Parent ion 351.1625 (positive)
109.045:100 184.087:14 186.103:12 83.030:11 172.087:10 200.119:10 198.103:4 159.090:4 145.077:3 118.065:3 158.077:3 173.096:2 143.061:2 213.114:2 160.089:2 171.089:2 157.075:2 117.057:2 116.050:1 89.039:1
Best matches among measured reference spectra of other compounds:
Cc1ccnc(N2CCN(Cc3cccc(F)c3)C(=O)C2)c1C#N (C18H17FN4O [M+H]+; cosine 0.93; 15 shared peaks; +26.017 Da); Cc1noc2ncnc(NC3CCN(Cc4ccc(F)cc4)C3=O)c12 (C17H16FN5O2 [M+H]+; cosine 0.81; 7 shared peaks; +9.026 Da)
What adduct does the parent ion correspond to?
[M+H]+
What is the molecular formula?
C20H19FN4O
Ion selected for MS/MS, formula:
C20H20FN4O+
Key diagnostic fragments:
109.045 = fluorobenzyl
Tentative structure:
N#Cc1cc2c(nc1N1CCN(Cc3cccc(F)c3)C(=O)C1)CCC2
Instrument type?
Bruker timsTOF Pro 2
CE:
60 eV
CCS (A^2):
173.0
